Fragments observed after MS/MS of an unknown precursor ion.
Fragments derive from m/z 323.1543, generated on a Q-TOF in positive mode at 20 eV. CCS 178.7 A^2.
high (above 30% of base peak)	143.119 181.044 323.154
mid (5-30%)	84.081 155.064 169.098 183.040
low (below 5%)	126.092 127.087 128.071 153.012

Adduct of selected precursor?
[M+H]+
Neutral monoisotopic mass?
322.1463
Best-matching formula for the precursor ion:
C15H23N4O2S+
Propose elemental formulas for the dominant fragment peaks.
181.044 C8H9N2OS+, 169.098 C8H13N2O2+, 155.064 C7H11N2S+, 143.119 C7H15N2O+, 84.081 C5H10N+
Composition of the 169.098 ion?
C8H13N2O2+
Q: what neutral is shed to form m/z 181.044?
C7H14N2O
Any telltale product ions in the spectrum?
84.081 = tetrahydropyridinium (piperidine type)
Give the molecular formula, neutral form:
C15H22N4O2S
What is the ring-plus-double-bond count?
7
Functional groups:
amide; urea; thioether; pyridine; piperidine
Can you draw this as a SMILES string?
CCSc1ccc(NC(=O)N2CCCC(NC(C)=O)C2)cn1
